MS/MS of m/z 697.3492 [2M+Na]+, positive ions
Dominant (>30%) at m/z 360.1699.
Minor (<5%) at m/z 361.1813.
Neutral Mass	337.1802
Formula	C17H24FN3O3
Fragments	360.1699 C17H24FN3NaO3+
Instrument	Bruker timsTOF Pro 2
Collision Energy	40 eV
Ccs	259.0
